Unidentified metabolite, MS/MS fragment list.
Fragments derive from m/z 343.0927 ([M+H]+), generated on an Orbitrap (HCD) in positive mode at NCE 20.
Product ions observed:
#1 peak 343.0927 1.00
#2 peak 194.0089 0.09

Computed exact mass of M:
342.0861
What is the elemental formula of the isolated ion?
C18H19N2OS2+
Assign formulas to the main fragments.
194.0089 C9H8NS2+
Can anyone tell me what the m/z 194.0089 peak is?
C9H8NS2+
Proposed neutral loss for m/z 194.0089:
C9H11NO
Based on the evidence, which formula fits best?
C18H18N2OS2
What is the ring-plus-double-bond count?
11
Detected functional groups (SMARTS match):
amide, benzene ring, thiophene, thiazole
Assigned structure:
CCc1ccccc1NC(=O)Cc1sc(C)nc1-c1cccs1
